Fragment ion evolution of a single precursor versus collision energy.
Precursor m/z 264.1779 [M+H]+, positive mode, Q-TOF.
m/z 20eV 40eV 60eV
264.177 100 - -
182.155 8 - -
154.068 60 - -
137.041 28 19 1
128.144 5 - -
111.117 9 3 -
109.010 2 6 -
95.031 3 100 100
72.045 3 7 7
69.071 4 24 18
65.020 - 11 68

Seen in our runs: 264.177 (C13H24F2NO2+) tops the low-energy scan, 95.031 (C3H5F2O+) tops the high-energy scan.
What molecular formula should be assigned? C13H23F2NO2. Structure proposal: CC1CCC(NC(=O)CCOCC(F)F)CC1C.
